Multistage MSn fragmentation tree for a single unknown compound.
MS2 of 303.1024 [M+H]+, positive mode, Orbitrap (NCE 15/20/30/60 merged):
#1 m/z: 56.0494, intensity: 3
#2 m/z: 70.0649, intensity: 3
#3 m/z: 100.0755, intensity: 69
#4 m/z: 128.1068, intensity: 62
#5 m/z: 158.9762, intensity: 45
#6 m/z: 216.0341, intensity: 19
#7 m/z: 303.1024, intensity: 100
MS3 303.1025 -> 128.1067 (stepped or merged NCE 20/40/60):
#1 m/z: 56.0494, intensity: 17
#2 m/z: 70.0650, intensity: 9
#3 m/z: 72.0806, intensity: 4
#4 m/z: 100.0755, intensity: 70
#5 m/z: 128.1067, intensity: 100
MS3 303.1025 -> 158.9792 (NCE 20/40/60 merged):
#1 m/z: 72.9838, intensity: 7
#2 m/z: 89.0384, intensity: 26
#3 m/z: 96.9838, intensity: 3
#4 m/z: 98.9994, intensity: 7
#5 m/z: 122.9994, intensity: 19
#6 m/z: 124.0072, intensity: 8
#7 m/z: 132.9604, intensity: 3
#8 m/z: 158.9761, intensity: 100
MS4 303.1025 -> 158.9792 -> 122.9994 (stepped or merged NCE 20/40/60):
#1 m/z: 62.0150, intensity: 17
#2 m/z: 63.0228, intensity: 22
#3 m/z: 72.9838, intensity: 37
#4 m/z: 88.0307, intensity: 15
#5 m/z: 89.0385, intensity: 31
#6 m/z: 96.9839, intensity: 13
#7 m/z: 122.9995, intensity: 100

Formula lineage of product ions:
C14H21Cl2N2O+ -(C7H7Cl2N)-> C7H14NO+
{"formula": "C14H20Cl2N2O", "smiles": "Clc1cccc(Cl)c1CNCCCN1CCOCC1"}
